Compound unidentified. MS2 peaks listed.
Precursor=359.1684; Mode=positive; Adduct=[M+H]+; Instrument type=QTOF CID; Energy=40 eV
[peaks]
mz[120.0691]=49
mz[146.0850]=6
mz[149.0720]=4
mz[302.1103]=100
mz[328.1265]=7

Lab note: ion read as [M+H]+, so M = 359.1684 - 1.0073 = 358.1611 Da.
Formula: C19H20F2N4O, +1.7 ppm, RDBE 11 (one of 70 candidates at 10 ppm).
Major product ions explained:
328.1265 C18H16F2N3O+, loss of methylamine (CH5N)
302.1103 C16H14F2N3O+, loss of C3H7N
149.0720 C8H9N2O+, loss of C11H12F2N2
Matched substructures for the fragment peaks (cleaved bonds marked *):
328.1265 *CCN(CC*)c1cc(C(=O)N2CCc3c(F)cc(F)cc32)ccn1
The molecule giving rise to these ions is C1CN(C)CCN1c1cc(C(=O)N2CCc3c(F)cc(F)cc32)ccn1 (C19H20F2N4O).
